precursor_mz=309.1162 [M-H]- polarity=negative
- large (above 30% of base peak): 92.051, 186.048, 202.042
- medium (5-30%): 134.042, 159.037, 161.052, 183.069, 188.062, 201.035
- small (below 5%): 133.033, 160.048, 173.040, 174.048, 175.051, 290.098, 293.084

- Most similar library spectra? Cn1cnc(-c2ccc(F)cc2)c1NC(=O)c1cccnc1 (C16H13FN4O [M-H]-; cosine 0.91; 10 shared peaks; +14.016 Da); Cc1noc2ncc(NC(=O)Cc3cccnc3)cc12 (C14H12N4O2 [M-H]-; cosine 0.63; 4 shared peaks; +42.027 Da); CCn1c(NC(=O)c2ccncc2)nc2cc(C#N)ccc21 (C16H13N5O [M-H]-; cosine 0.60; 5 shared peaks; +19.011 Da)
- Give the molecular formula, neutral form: C17H15FN4O
- What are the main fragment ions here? 293.084 C16H10FN4O-, 202.042 C10H5FN3O-, 188.062 C10H7FN3-, 186.048 C10H5FN3-, 174.048 C9H5FN3-, 161.052 C9H6FN2-, 159.037 C9H4FN2-, 92.051 C6H6N-
- Rings/DBs: 12
- Give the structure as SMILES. Cc1ccc(C(=O)Nc2c(-c3ccc(F)cc3)ncn2C)cn1
- Which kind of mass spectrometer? Bruker timsTOF Pro 2
- Which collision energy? 60 eV
- CCS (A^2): 174.9
